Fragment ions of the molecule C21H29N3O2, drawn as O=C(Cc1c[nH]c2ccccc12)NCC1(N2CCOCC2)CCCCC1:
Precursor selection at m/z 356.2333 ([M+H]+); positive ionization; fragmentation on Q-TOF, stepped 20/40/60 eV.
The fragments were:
MAJOR [over 30%]: 130.066; 269.165; 356.234. MODERATE [5 to 30%]: 88.076; 95.086; 112.112; 175.087. MINOR [up to 5%]: 67.054; 158.061; 159.092; 187.087.
CCS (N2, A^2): 183.2
